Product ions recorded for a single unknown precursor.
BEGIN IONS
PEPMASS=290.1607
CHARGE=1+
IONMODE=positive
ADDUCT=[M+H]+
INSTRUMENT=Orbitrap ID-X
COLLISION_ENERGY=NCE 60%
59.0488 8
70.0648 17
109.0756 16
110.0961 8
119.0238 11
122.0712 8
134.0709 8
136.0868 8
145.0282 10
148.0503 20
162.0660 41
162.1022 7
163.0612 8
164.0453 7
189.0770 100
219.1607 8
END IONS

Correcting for [M+H]+, the parent compound comes out at 290.1607 - 1.0073 = 289.1534 Da.
Accurate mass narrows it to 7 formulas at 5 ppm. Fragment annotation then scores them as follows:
C14H27NOS2 +0.1 ppm, 50%
C9H20ClN9 +1.4 ppm, 83%
C14H19N5O2 -1.6 ppm, 100%
C13H23NO6 +3.1 ppm, 11%
Peak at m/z 59.0488: consistent with C3H7O+ from C14H19N5O2, impossible for C9H20ClN9.
Consensus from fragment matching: C14H19N5O2 (-1.6 ppm error, RDBE 8).
The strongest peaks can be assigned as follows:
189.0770 C9H9N4O+, loss of C5H11NO
163.0612 C7H7N4O+, loss of C7H13NO
148.0503 C7H6N3O+, loss of C7H14N2O
110.0961 C7H12N+, loss of C7H8N4O2
109.0756 C6H9N2+, loss of C8H11N3O2
70.0648 C4H8N+, loss of C10H12N4O2
59.0488 C3H7O+, loss of C11H13N5O
The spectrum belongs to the C14H19N5O2 compound COCCN1CCN(c2nccc3c(=O)[nH]cnc23)CC1.
